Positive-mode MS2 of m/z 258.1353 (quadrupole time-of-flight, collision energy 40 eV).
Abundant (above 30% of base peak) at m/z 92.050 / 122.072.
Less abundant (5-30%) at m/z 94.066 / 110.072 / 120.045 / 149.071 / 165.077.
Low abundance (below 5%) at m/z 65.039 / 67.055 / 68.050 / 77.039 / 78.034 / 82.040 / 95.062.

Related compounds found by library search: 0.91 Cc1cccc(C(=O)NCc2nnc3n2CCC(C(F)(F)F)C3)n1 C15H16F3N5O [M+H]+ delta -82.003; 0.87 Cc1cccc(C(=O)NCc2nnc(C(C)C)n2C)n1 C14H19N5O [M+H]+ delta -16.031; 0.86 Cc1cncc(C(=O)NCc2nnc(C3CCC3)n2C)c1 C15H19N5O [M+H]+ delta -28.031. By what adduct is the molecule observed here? [M+H]+. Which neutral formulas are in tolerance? C13H15N5O (+1.4 ppm), C12H20ClN3O (-5.7 ppm), C7H17F2N5O3 (-7.5 ppm); 12 CHNOPSFCl formulas within 10 ppm. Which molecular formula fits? C13H15N5O. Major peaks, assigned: 165.077 C7H9N4O+; 149.071 C8H9N2O+; 122.072 C6H8N3+; 120.045 C7H6NO+; 110.072 C5H8N3+; 94.066 C6H8N+; 92.050 C6H6N+. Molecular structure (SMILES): Cc1cccc(C(=O)NCc2nnc3n2CCC3)n1.
